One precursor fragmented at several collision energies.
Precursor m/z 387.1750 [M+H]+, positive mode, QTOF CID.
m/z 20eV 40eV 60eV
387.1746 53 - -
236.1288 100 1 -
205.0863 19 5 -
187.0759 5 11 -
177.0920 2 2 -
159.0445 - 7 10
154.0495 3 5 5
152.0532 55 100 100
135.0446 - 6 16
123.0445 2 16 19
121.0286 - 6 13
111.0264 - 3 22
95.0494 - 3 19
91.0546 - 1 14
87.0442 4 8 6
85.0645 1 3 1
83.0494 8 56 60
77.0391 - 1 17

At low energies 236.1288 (C13H18NO3+) dominates the spectrum; 152.0532 (C8H10NS+) does so at high energies.
Question: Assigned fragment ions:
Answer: 236.1288 C13H18NO3+; 205.0863 C12H13O3+; 187.0759 C12H11O2+; 159.0445 C10H7O2+; 152.0532 C8H10NS+; 135.0446 C8H7O2+; 123.0445 C7H7O2+; 121.0286 C7H5O2+
Question: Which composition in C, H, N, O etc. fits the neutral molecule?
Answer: C21H26N2O3S
Question: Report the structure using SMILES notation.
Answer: CN(Cc1nc2c(s1)CCCC2)C(=O)c1ccccc1OCC1CCCO1
